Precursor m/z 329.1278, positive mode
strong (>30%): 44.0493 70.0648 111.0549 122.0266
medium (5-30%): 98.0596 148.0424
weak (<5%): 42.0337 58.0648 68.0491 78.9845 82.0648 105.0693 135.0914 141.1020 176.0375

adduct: [M+H]+
formula: C13H20N4O4S
rdbe: 6
smiles: Cc1ccc(OC2CCN(C(=O)CN(C)S(C)(=O)=O)C2)nn1
instrument: Orbitrap ID-X
collision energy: NCE 60
